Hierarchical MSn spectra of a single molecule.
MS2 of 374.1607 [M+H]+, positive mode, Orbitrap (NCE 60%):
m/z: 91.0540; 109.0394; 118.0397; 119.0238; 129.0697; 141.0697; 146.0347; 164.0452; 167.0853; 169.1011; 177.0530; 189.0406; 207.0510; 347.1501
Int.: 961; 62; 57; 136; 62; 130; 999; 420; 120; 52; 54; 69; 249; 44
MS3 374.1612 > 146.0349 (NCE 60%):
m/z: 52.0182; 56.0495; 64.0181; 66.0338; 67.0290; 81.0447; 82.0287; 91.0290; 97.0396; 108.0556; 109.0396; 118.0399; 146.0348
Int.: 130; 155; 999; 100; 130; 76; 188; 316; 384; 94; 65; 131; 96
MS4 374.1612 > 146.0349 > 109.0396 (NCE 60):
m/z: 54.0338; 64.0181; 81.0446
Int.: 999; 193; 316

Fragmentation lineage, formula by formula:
C21H20N5O2+ -(C14H16N2O)-> C7H4N3O+
Question: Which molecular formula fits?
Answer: C21H19N5O2
Question: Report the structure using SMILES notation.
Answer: NC(=O)c1cnn2c(C(=O)N3C4C=C(c5ccccc5)CC3CC4)ccnc12
